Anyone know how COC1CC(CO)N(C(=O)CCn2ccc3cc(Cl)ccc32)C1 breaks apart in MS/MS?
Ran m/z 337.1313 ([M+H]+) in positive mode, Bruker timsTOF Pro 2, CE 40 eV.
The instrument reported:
80.0499 4 C5H6N+
82.0653 24 C5H8N+
100.0759 19 C5H10NO+
114.0917 21 C6H12NO+
126.0554 3 C6H8NO2+
132.1022 30 C6H14NO2+
164.0265 100 C9H7ClN+
168.1022 5 C9H14NO2+
186.1134 13 C9H16NO3+
